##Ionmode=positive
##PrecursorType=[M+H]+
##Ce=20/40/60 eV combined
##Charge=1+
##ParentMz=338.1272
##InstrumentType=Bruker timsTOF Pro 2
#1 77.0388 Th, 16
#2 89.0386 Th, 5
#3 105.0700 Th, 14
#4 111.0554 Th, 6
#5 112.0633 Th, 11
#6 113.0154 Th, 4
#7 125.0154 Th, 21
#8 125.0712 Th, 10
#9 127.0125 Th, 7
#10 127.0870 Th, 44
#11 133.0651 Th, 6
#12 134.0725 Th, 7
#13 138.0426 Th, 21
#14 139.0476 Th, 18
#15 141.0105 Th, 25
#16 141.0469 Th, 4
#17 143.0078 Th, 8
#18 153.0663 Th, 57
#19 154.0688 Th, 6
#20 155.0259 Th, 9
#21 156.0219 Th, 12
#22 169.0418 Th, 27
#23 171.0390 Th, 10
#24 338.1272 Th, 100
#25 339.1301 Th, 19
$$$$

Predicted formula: C16H20ClN3O3. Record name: N-[(4-chloro-2-ethoxyphenyl)methyl]-5-methoxy-1,3-dimethyl-1H-pyrazole-4-carboxamide. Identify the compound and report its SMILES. CCOc1cc(Cl)ccc1CNC(=O)c1c(C)nn(C)c1OC.
